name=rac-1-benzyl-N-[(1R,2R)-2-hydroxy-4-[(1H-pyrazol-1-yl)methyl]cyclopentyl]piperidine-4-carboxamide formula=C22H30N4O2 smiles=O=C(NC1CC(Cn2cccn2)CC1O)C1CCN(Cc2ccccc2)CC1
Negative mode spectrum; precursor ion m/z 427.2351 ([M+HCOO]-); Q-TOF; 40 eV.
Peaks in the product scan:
381.229 100 C22H29N4O2-
67.030 15 C3H3N2-
311.176 14
217.135 13 C13H17N2O-
311.173 13
379.220 11
217.132 9
363.218 9 C22H27N4O-
CCS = 215.4
